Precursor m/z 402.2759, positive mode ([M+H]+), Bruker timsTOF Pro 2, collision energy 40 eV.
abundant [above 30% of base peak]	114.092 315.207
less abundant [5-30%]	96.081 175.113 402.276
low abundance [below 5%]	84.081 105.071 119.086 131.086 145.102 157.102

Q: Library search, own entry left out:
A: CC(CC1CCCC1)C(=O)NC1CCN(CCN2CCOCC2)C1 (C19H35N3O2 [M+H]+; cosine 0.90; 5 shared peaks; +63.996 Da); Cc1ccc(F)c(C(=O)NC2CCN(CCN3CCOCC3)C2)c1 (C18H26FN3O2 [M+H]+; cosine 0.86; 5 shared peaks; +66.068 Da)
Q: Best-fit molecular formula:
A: C23H35N3O3
Q: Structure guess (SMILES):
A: Cc1ccccc1C1(C(=O)NC2CCN(CCN3CCOCC3)C2)CCOCC1
